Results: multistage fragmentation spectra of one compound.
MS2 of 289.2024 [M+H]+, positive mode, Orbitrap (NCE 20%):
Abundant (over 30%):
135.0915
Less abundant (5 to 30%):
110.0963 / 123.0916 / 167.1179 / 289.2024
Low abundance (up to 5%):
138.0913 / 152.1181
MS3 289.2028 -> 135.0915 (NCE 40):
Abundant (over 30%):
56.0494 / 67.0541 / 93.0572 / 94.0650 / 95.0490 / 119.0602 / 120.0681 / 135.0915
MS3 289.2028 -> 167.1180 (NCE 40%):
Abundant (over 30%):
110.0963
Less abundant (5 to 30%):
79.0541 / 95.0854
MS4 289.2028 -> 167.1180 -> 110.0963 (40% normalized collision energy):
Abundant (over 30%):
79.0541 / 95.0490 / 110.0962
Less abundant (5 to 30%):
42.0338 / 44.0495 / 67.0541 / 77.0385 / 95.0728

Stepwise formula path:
C16H25N4O+ -(C8H14N2O)-> C8H11N2+
C16H25N4O+ -(C7H10N2)-> C9H15N2O+ -(C2H3NO)-> C7H12N+
From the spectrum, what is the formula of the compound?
C16H24N4O
Suggested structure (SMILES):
Cn1ncc(C2CC2)c1CNC(=O)C1NCC12CCCC2
